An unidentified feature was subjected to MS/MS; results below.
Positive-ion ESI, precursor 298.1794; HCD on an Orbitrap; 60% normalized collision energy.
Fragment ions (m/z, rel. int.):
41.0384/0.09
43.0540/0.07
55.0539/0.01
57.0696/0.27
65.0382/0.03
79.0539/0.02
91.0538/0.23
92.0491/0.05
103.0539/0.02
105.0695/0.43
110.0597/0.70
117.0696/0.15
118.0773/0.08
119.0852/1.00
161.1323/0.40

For [M+H]+ the neutral molecule weighs 298.1794 - 1.0073 = 297.1721.
Within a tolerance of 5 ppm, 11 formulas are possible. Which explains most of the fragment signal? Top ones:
C14H24ClN5 +0.3 ppm, 80%
C19H23NO2 -2.5 ppm, 100%
C12H20FN7O +2.6 ppm, 100%
Equal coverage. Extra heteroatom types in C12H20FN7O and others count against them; C19H23NO2 stands (-2.5 ppm, RDBE 9).
How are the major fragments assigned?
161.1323 C12H17+, loss of C7H7NO2
119.0852 C9H11+, loss of C10H13NO2
118.0773 C9H10+, loss of C10H14NO2
117.0696 C9H9+, loss of C10H15NO2
110.0597 C6H8NO+, loss of C13H16O
105.0695 C8H9+, loss of C11H15NO2
91.0538 C7H7+, loss of C12H17NO2; benzyl/tropylium
57.0696 C4H9+, loss of C15H15NO2; butyl cation
41.0384 C3H5+, loss of C16H19NO2
Compound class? Prenol lipids / Monoterpenoids
The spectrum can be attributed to ibuprofen piconol, C19H23NO2, CC(C)Cc1ccc(C(C)C(=O)OCc2ccccn2)cc1.
